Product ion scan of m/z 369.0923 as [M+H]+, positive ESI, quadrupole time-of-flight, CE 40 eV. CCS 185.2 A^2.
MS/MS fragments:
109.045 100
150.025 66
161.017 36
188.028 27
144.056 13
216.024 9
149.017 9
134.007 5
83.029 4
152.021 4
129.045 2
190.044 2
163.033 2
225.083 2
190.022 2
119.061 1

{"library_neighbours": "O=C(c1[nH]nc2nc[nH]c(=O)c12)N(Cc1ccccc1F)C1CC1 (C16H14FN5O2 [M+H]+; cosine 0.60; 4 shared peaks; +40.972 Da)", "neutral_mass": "368.0856", "formula": "C17H13FN6OS", "fragments": "109.045 C7H6F+", "diagnostic_ions": "109.045 = fluorobenzyl", "smiles": "c1ccc(CNC(=O)CSc2nc3ccccc3c3nnnn23)c(F)c1"}
